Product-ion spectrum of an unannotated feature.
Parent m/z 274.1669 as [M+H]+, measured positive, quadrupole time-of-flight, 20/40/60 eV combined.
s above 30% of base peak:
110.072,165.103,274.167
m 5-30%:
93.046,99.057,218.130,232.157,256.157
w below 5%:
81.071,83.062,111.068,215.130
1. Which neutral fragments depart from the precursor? H2O (water) to 256.157
2. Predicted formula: C14H19N5O
3. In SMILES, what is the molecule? Cc1cnc(NC2CCC(Cc3nnc(C)o3)C2)nc1
